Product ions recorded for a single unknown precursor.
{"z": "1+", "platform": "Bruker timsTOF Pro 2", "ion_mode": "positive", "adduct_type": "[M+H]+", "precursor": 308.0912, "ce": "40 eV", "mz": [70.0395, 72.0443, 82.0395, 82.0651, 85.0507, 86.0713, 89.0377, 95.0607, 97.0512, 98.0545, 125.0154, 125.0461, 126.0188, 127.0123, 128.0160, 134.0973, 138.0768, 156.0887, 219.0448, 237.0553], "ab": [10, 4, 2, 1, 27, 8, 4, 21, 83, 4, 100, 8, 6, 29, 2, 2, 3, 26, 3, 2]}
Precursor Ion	C13H15ClN5O2+
Fragments	125.0154 C7H6Cl+, 97.0512 C3H5N4+, 85.0507 C2H5N4+
Formula	C13H14ClN5O2
Groups	amide; benzene ring; aryl chloride
Smiles	CNC(=O)Cn1cnc(NC(=O)Cc2ccc(Cl)cc2)n1
Name	2-{3-[2-(4-chlorophenyl)acetamido]-1H-1,2,4-triazol-1-yl}-N-methylacetamide
